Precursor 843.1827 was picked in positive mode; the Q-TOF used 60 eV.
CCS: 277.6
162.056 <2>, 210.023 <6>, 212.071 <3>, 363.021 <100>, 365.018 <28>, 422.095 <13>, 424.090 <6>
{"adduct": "[2M+H]+", "formula": "C19H20ClN3O4S", "fragments": "210.023 C9H8NO3S+", "groups": "amide, lactam, aniline nitrogen, sulfonamide, benzene ring, aryl chloride", "smiles": "O=S(=O)(Nc1cc(C(=O)NC(C)C)ccc1Cl)c1ccc2c(c1)CCC(=O)N2"}
